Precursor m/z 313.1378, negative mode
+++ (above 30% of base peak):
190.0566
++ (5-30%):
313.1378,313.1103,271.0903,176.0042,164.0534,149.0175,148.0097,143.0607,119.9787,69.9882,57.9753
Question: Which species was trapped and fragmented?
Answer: [M-H]-
Question: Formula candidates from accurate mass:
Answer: C18H22N2OS (-0.7 ppm), C10H26N4O3S2 (+1.4 ppm), C10H24ClFN6S (-1.6 ppm); 18 CHNOPSFCl formulas within 5 ppm
Question: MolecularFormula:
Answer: C18H22N2OS
Question: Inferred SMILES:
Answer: CC1CCc2c(sc(NC(=O)C3CC4CCC3C4)c2C#N)C1
Question: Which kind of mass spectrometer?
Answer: Orbitrap ID-X, MSn scans merged into one pseudo-MS2
Question: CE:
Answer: NCE 20/40/60/75 merged
